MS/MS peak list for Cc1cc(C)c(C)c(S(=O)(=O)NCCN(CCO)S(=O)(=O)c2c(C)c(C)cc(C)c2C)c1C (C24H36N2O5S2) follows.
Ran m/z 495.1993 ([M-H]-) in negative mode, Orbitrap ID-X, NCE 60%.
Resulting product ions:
strong (>30%): 63.962 64.970 212.073 256.099
medium (5-30%): 78.973 133.101 197.063
weak (<5%): 148.112 254.084
